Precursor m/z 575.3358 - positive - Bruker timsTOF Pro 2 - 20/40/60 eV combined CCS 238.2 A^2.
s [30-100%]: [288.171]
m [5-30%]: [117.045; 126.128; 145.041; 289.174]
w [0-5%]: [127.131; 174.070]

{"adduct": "[2M+H]+", "formula": "C16H21N3O2", "groups": "amide; alcohol; pyridine; piperidine", "smiles": "CCC1(CO)CCN(C(=O)c2ccc3cc[nH]c3n2)CC1", "name": "(4-ethyl-1-{1H-pyrrolo[2,3-b]pyridine-6-carbonyl}piperidin-4-yl)methanol"}
